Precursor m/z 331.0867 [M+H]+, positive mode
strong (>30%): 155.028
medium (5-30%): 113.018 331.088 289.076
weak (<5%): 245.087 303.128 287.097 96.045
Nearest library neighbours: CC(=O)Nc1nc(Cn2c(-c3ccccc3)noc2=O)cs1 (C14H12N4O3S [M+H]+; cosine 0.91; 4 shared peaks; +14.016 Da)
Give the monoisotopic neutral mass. 330.0787
Assigned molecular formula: C15H14N4O3S
Putative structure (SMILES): CC(=O)Nc1nc(Cn2c(-c3ccccc3C)noc2=O)cs1
Instrument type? Bruker timsTOF Pro 2
CE: 20 eV
CCS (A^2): 177.5
